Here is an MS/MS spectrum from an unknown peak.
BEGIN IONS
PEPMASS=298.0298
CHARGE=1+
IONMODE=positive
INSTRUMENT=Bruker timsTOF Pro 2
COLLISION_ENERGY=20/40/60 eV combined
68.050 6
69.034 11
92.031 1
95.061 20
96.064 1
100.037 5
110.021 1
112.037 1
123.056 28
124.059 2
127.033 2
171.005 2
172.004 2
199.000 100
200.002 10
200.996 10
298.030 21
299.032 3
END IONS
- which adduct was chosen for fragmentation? [M+H]+
- Elemental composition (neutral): C9H10F3N3OS2
- Structure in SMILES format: O=C(CSc1nnc(C2CC2)s1)NCC(F)(F)F
